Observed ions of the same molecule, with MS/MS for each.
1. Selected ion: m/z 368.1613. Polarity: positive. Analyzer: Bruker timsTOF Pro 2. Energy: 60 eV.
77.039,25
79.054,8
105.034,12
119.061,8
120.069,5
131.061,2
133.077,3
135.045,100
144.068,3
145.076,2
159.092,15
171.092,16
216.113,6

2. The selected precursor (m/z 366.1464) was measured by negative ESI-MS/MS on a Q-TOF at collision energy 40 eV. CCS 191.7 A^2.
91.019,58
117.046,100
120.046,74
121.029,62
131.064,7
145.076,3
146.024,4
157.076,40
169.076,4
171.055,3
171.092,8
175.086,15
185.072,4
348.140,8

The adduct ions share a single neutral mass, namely 367.1540 from 368.1613 as [M+H]+; 367.1537 from 366.1464 as [M-H]-.
Formula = C20H21N3O4
Fragments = from the [M-H]- precursor, 157.076 C10H9N2-, 121.029 C7H5O2-, 120.046 C7H6NO-, 117.046 C7H5N2-, 91.019 C6H3O-
Smiles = C1CCN(c2ccccc2NCC(=O)NCc2ccc3c(c2)OCO3)C1=O
